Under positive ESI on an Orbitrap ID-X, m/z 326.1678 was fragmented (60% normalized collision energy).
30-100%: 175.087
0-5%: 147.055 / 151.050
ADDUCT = [M+H]+
CANDIDATE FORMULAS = C11H27N5O2S2 (-0.3 ppm), C16H21F2N3O2 (+1.0 ppm), C10H23N5O7 (+2.4 ppm), C19H20FN3O (+4.6 ppm); 16 CHNOPSFCl formulas within 5 ppm
FORMULA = C16H21F2N3O2
PRECURSOR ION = C16H22F2N3O2+
SMILES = O=C(Nc1cnc2c(c1)CCCC2)N1CCC(F)(F)C(CO)C1
